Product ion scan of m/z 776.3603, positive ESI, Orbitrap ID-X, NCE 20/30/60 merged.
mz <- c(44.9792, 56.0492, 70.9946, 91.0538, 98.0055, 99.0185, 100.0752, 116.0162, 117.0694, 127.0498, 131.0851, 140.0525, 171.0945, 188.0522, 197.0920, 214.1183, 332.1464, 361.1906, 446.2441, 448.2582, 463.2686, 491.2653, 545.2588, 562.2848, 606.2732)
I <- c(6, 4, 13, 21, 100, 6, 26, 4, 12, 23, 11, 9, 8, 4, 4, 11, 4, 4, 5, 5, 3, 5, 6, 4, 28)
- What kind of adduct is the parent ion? [M+H]+
- MolecularFormula: C40H53N7O5S2
- Any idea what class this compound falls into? Carboxylic acids and derivatives / Amino acids, peptides, and analogues
- Structure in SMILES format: CC(C)c1nc(CN(C)C(=O)NC(CCN2CCOCC2)C(=O)NC(CCC(Cc2ccccc2)NC(=O)OCc2cncs2)Cc2ccccc2)cs1
- State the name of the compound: Cobicistat
